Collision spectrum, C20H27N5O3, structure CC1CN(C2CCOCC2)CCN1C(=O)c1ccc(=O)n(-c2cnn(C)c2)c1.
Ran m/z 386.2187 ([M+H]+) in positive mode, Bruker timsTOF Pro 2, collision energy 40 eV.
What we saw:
1) pic 133.040 / 3 C7H5N2O+
2) pic 147.056 / 3 C8H7N2O+
3) pic 161.035 / 3 C8H5N2O2+
4) pic 174.067 / 16 C9H8N3O+
5) pic 175.051 / 6 C9H7N2O2+
6) pic 202.062 / 100 C10H8N3O2+
CCS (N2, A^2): 200.8
